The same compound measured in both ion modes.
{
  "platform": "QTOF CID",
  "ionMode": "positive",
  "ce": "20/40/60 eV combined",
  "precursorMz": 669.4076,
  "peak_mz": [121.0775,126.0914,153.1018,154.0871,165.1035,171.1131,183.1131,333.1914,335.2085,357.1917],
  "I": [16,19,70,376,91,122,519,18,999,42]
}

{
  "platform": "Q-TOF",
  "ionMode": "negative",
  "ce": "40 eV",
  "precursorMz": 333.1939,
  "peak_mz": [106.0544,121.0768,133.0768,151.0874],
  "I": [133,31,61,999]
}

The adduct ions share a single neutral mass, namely 334.2002 from 669.4076 as [2M+H]+; 334.2012 from 333.1939 as [M-H]-.
What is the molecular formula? C17H26N4O3. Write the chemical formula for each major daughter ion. from the [2M+H]+ precursor, 335.2085 C17H27N4O3+, 183.1131 C9H15N2O2+, 171.1131 C8H15N2O2+, 165.1035 C9H13N2O+, 154.0871 C8H12NO2+. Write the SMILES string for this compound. O=C(NCC1CCCOC1c1cn[nH]c1)N1CCC2CCC(O)C21.
